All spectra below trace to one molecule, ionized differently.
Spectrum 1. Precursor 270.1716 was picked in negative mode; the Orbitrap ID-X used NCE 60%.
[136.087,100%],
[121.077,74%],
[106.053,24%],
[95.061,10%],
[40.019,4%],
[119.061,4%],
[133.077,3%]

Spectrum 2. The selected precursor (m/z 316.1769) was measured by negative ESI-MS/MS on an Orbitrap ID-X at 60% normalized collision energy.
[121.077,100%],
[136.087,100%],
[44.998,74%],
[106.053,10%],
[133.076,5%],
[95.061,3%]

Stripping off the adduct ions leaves 271.1789 from 270.1716 as [M-H]-, 271.1787 from 316.1769 as [M+HCOO]-.
- Formula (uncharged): C15H21N5
- Top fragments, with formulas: from the [M+HCOO]- precursor, 136.087 C7H10N3-, 133.076 C8H9N2-, 121.077 C7H9N2-, 106.053 C6H6N2-, 95.061 C5H7N2-
- Which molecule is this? 4-ethyl-6-[4-(1H-imidazol-2-yl)piperidin-1-yl]-2-methylpyrimidine
- Deduced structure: CCc1cc(N2CCC(c3ncc[nH]3)CC2)nc(C)n1
